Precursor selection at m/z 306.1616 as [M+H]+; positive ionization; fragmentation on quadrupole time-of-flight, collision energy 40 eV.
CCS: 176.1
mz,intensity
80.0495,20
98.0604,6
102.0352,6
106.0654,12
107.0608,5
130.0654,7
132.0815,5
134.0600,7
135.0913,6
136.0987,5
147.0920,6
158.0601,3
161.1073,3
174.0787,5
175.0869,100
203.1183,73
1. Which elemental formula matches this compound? C16H20FN3O2
2. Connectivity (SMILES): FC1CN(C(=O)C2CCC(=O)N(CC)C2c2ccncc2)C1
